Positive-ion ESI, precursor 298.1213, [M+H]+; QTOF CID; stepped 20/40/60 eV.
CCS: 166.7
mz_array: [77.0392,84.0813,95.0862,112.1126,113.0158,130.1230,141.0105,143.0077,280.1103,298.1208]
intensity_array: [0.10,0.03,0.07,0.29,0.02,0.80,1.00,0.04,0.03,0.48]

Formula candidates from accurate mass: C15H20ClNO3 (+2.9 ppm), C13H16F5NO (-4.0 ppm), C10H17F6NO2 (-7.8 ppm), C11H24NO4PS (-7.9 ppm), C16H15N3O3 (+9.0 ppm); 32 CHNOPSFCl formulas within 10 ppm
From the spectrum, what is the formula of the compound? C15H20ClNO3
Formula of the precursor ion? C15H21ClNO3+
Give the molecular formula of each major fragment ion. 141.0105 C7H6ClO+; 130.1230 C7H16NO+; 112.1126 C7H14N+
Which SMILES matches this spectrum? CC1CCCN(C(=O)Cc2ccc(O)cc2Cl)C1CO
